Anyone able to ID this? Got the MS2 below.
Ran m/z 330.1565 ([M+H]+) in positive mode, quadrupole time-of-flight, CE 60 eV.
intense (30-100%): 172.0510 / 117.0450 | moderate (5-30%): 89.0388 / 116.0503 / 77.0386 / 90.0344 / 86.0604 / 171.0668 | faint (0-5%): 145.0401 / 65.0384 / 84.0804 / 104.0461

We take [M+H]+, so the intact neutral weighs 330.1565 - 1.0073 = 329.1492 Da.
Accurate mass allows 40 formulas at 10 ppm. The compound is C16H19N5O3 (+1.3 ppm, 10 rings plus double bonds).
So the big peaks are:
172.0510 C9H6N3O+, loss of C7H14N2O2
171.0668 C9H7N4+, loss of C7H13NO3
90.0344 C6H4N+, loss of C10H16N4O3
86.0604 C4H8NO+, loss of C12H12N4O2
77.0386 C6H5+, loss of C10H15N5O3; phenyl
65.0384 C5H5+, loss of C11H15N5O3
Q: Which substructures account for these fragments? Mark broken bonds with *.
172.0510 *C(=O)c1cnn(-c2ccccc2)n1
86.0604 *CC(=O)N(C)C
77.0386 *c1ccccc1
Verdict: CN(C)C(=O)COC1CN(C(=O)c2cnn(-c3ccccc3)n2)C1 (formula C16H19N5O3).
